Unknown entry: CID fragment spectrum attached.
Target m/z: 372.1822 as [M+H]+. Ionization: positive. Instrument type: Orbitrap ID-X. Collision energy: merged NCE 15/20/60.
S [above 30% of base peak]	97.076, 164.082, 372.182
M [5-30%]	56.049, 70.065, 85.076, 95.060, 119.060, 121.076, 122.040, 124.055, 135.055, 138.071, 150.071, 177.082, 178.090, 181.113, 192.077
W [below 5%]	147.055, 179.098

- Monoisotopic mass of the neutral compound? 371.1758
- Which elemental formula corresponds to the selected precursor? C19H23FN5O2+
- m/z 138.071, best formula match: C8H9FN+
- The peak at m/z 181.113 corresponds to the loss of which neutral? C9H9N3O2
- Based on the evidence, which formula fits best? C19H22FN5O2
- Proposed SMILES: O=C1NCCCc2nn(CC(=O)N3CCN(c4ccccc4F)CC3)cc21
